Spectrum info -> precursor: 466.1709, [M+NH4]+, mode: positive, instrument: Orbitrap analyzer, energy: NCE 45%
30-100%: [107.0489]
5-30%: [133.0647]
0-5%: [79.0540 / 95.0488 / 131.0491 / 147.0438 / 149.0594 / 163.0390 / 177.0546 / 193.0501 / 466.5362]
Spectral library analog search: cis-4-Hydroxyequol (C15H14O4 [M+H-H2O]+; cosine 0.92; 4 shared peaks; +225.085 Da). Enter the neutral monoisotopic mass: 448.1369. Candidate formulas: C22H24O10 (+0.3 ppm), C18H27Cl2FN6S (-1.8 ppm), C19H27ClF5O2P (+3.0 ppm); 143 CHNOPSFCl formulas within 5 ppm. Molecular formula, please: C22H24O10. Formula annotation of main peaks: 163.0390 C9H7O3+; 133.0647 C9H9O+; 107.0489 C7H7O+. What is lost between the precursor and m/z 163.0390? C13H21NO7. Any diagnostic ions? 163.0390 = caffeoyl acylium. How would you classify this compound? Carbohydrates and carbohydrate conjugates. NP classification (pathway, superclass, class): Shikimates and Phenylpropanoids > Phenylpropanoids (C6-C3). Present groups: ester; phenol; alcohol; glycoside; benzene ring. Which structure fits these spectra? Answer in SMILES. O=C(C=Cc1ccc(O)c(O)c1)OCc1ccccc1OC1OC(CO)C(O)C(O)C1O. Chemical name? populoside. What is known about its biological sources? Populus ussuriensis, Populus suaveolens, Populus grandidentata.
